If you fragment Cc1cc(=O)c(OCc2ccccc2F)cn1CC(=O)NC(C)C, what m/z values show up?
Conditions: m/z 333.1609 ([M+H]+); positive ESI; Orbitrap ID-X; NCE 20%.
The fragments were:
m/z=46.065, I=2 (C2H8N+)
m/z=109.044, I=19 (C7H6F+)
m/z=209.074, I=3
m/z=288.102, I=4 (C16H15FNO3+)
m/z=313.155, I=8 (C18H21N2O3+)
m/z=333.161, I=100 (C18H22FN2O3+)
